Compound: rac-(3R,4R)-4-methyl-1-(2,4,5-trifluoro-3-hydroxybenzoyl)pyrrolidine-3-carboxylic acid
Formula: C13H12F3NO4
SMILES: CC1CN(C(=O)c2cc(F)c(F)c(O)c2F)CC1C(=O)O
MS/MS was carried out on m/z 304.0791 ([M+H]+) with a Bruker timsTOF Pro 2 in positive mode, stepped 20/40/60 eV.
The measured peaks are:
+, up to 5%:
68.995; 112.076 [C6H10NO+]; 258.075 [C12H11F3NO2+]
++, 5 to 30%:
147.006 [C6H2F3O+]; 286.069 [C13H11F3NO3+]; 304.079 [C13H13F3NO4+]
+++, over 30%:
119.011 [C5H2F3+]; 175.001 [C7H2F3O2+]
CCS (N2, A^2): 161.5
